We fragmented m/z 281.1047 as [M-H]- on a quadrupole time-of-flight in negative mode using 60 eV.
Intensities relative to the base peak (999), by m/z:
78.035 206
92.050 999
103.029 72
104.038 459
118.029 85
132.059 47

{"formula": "C15H14N4O2", "smiles": "c1(-c2noc(NCc3ccncc3)n2)cccc(OC)c1"}
